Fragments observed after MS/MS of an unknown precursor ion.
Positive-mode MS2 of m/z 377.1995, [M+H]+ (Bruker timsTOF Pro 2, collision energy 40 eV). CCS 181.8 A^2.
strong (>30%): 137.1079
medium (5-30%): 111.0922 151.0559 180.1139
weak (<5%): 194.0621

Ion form [M+H]+; neutral M computed as 377.1995 - 1.0073 = 376.1922.
Elemental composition C19H25FN4O3 (+3.1 ppm, RDBE 9), picked from 67 formulas within 10 ppm.
With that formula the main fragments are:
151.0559 C9H8FO+, loss of C10H18N4O2
137.1079 C8H13N2+, loss of C11H13FN2O3
111.0922 C6H11N2+, loss of C13H15FN2O3
Output: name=1-[2-(6-fluoro-2,4-dihydro-1,3-benzodioxin-8-yl)ethyl]-3-[1-(1,3,5-trimethyl-1H-pyrazol-4-yl)ethyl]urea; formula=C19H25FN4O3; smiles=Cc1nn(C)c(C)c1C(C)NC(=O)NCCc1cc(F)cc2c1OCOC2
